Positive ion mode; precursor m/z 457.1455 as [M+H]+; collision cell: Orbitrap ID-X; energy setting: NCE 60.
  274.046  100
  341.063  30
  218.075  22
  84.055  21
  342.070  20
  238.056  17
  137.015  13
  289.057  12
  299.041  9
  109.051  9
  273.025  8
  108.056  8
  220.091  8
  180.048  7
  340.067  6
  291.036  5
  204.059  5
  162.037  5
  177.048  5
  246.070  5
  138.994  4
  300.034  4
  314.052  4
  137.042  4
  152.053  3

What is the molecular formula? C23H25ClN4O2S
Q: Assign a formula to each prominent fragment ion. 341.063 C17H14ClN4S+, 274.046 C15H13ClNS+, 218.075 C11H12N3S+, 108.056 C5H6N3+, 84.055 C3H6N3+
Which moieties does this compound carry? ester; benzene ring; thiophene; aryl chloride
Assigned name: (-)-JQ1
Any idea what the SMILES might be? Cc1sc2c(c1C)C(c1ccc(Cl)cc1)=NC(CC(=O)OC(C)(C)C)c1nnc(C)n1-2
